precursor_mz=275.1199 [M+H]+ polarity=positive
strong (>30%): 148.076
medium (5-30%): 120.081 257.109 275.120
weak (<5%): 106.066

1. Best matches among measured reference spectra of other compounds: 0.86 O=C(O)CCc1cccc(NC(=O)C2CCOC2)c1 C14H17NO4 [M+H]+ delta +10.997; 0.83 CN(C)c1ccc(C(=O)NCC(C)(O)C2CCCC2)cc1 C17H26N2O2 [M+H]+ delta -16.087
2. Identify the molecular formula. C15H15FN2O2
3. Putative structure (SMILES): O=C(CCCc1ccccn1)Nc1cc(F)ccc1O
4. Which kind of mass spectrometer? Bruker timsTOF Pro 2
5. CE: 20 eV
6. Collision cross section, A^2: 164.8
